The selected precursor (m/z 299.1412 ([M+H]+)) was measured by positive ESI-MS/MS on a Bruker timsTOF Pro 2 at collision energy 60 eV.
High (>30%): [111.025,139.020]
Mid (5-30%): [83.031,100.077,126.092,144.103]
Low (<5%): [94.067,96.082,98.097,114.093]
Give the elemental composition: C14H19FN2O4
What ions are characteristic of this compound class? 100.077 = methylene-morpholinium
Functional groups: amide; phenol; alcohol; tertiary amine; benzene ring; morpholine; aryl fluoride
Structure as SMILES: O=C(NCC(O)CN1CCOCC1)c1cc(F)ccc1O
